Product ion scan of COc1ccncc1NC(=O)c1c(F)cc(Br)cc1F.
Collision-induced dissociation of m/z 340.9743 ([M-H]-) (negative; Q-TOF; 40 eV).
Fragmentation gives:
78.921 265
170.926 999
190.929 489
190.933 856 C6H2BrF2-
Collision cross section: 163.6
